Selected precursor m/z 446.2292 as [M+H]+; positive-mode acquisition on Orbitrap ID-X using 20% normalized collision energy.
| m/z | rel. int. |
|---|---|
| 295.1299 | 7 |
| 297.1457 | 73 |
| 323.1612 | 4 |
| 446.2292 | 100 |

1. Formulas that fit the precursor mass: C23H31N3O6 (+1.4 ppm), C24H27N7O2 (-1.6 ppm), C14H36N7O5PS (-3.8 ppm); 63 CHNOPSFCl formulas within 5 ppm
2. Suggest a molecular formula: C24H27N7O2
3. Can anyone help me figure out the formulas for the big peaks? 323.1612 C17H19N6O+; 297.1457 C15H17N6O+; 295.1299 C15H15N6O+
4. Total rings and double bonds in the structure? 15
5. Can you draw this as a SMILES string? COc1cccc(Nc2nc(N3CCN(c4ccccc4OC)CC3)nc3c2cnn3C)c1
